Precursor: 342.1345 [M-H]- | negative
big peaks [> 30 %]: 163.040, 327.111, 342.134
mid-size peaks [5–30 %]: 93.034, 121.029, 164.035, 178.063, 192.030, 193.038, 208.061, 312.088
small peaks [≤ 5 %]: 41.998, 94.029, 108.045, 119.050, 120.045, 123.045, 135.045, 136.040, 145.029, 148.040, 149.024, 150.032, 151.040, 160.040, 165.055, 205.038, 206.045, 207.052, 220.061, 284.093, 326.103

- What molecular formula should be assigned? C19H21NO5
- Proposed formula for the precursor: C19H20NO5-
- Which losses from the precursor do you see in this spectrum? CH3 (a methyl radical) to 327.111
- Compound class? Phenylpropanoids and polyketides > Cinnamic acids and derivatives
- Canonical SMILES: COc1cc(C=CC(=O)NCCc2ccc(O)cc2)cc(OC)c1O
- Structure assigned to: N-Trans-Sinapoyltyramine
- Natural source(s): Raphanus sativus, Lindera glauca
- MS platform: Orbitrap ID-X
- CE: NCE 20/30/45/60 merged
